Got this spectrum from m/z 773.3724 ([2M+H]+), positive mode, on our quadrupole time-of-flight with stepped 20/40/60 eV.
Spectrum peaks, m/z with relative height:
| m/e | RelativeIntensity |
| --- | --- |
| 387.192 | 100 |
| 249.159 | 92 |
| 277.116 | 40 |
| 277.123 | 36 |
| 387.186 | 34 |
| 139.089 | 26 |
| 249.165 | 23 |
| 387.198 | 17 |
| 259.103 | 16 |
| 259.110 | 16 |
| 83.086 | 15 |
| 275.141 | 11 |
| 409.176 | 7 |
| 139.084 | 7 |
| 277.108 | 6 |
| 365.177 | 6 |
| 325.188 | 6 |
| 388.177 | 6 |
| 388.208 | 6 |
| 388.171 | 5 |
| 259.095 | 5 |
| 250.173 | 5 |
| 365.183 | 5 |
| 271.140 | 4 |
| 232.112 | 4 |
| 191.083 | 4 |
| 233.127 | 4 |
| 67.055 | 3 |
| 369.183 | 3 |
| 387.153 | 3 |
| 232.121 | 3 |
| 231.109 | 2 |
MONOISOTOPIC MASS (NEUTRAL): 386.1842
Which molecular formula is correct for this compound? C21H26N2O5
Annotated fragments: 387.192 C21H27N2O5+, 249.159 C14H21N2O2+, 83.086 C6H11+
IHD? 10
Functional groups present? carboxylic acid; amide; methoxy; benzene ring
Suggested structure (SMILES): COc1ccc(NC(=O)C2(C(=O)O)CC=CC2)cc1NC(=O)C1CCCCC1
